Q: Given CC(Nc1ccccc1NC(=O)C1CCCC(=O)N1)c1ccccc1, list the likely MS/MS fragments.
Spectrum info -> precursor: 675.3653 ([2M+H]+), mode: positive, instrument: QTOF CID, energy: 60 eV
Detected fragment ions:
mz 79.0543 ab 5; mz 98.0618 ab 10; mz 105.0698 ab 23; mz 109.0774 ab 4; mz 173.0722 ab 4; mz 199.0878 ab 24; mz 216.1130 ab 100; mz 235.1254 ab 5
CCS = 253.0
